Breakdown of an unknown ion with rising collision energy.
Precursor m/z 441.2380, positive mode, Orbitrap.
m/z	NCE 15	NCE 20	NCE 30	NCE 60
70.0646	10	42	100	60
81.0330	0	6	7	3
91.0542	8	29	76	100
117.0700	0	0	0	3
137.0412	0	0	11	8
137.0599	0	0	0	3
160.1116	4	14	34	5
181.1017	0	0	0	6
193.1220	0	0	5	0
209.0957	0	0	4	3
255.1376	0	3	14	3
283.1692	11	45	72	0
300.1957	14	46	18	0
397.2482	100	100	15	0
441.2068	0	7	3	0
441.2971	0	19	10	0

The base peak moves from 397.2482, C24H33N2O3+, at the lowest energy to 91.0542, C7H7+, at the highest.
What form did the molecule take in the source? [M+H]+
Proposed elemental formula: C25H32N2O5
Which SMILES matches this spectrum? C(CNC(=O)C1CCCN1C(=O)OCc1ccccc1)c1ccc(OCC)c(OCC)c1
Which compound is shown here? BENZYL 2-{[2-(3,4-DIETHOXYPHENYL)ETHYL]CARBAMOYL}PYRROLIDINE-1-CARBOXYLATE
